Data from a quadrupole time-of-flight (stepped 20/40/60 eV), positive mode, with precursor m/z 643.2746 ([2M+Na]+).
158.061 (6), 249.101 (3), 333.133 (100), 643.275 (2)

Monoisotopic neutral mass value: 310.1430. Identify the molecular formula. C17H18N4O2. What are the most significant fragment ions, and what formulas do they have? 333.133 C17H18N4NaO2+, 158.061 C10H8NO+. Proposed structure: Cc1nc(C2(NC(=O)c3cccc4c3ccn4C)CCC2)no1.
